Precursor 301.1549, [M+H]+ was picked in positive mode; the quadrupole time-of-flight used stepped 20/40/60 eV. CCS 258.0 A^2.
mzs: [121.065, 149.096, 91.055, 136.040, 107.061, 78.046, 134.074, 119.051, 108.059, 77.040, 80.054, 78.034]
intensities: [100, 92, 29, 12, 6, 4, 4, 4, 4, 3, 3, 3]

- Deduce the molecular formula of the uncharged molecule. C17H20N2O3
- Structure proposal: CCC(NC(=O)Cn1ccccc1=O)c1ccc(OC)cc1
